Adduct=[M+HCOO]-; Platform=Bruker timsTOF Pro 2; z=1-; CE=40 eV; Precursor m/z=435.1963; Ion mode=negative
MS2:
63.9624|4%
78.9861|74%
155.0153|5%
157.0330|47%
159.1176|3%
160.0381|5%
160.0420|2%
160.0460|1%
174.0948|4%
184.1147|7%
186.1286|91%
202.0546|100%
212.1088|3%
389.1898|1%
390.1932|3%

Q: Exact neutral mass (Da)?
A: 390.1977
Q: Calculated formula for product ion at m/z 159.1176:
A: C12H15-
Q: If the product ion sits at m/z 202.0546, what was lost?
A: C14H19NO2
Q: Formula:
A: C21H30N2O3S
Q: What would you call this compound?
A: 4-(3,5-dimethylphenyl)-N-(4-methanesulfonylcyclohexyl)-1,2,3,6-tetrahydropyridine-1-carboxamide
Q: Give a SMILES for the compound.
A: Cc1cc(C)cc(C2=CCN(C(=O)NC3CCC(S(C)(=O)=O)CC3)CC2)c1
